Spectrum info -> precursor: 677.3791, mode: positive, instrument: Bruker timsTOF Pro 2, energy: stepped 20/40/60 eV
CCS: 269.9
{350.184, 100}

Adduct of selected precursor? [2M+Na]+. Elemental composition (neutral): C19H25N3O2. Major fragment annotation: 350.184 C19H25N3NaO2+.
